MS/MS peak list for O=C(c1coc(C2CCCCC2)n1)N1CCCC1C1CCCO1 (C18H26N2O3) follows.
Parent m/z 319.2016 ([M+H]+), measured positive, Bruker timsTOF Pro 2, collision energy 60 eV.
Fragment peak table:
TALL (above 30% of base peak): 77.0389 [C6H5+] 79.0545 [C6H7+] 83.0858 [C6H11+] 91.0546 [C7H7+] 95.0862 [C7H11+] 96.0084 [C4H2NO2+] 150.0920 [C9H12NO+] 178.0871 [C10H12NO2+]
MEDIUM (5-30%): 80.0498 [C5H6N+] 81.0704 [C6H9+] 93.0704 [C7H9+] 94.0656 [C6H8N+] 96.0821 [C6H10N+] 105.0702 [C8H9+] 122.0967 [C8H12N+] 124.1123 [C8H14N+]
SHORT (below 5%): 96.0445 [C5H6NO+] 108.0812 [C7H10N+] 122.0599 [C7H8NO+] 196.0972
CCS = 179.8
